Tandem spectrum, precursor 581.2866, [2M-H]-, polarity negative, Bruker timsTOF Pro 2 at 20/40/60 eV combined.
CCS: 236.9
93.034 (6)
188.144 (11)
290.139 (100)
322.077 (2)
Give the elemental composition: C16H21NO4
MS2 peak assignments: 290.139 C16H20NO4-; 188.144 C13H18N-; 93.034 C6H5O-
SMILES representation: C1CN(C(=O)COc2ccccc2)CCCC1CC(=O)O
